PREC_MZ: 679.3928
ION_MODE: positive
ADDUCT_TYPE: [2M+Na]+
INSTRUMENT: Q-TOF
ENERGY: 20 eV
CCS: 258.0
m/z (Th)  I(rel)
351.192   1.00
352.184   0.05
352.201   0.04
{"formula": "C17H24N6O", "precursor_ion": "C34H48N12NaO2+"}
